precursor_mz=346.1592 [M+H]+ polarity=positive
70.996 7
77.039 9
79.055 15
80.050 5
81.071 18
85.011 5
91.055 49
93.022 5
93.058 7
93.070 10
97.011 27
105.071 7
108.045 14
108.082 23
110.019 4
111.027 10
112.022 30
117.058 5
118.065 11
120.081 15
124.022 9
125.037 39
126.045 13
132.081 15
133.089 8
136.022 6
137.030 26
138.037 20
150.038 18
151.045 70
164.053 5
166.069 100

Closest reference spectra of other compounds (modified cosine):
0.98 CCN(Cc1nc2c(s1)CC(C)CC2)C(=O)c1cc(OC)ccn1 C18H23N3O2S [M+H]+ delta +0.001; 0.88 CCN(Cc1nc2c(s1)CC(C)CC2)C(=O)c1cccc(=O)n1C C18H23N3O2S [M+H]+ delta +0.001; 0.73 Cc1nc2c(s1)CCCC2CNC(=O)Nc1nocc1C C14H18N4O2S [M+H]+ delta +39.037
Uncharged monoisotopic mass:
345.1511
Candidate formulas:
C26H19N (+0.5 ppm), C18H20F5N (+1.0 ppm), C18H23N3O2S (+2.4 ppm), C11H20FN9OS (+6.9 ppm); 58 CHNOPSFCl formulas within 10 ppm
Q: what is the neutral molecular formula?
C18H23N3O2S
Structure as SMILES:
CCN(Cc1nc2c(s1)CC(C)CC2)C(=O)c1cccc(OC)n1
Which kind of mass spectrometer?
Bruker timsTOF Pro 2
Energy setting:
60 eV
Collision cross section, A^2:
182.9
